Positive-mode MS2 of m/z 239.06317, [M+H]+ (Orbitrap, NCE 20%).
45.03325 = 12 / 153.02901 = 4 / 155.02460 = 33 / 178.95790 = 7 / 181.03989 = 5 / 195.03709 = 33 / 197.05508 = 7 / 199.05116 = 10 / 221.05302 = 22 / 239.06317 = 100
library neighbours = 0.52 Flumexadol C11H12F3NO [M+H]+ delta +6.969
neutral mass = 238.0565
formula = C8H9F3N2O3
smiles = Cc1nn(CCO)c(C(F)(F)F)c1C(=O)O
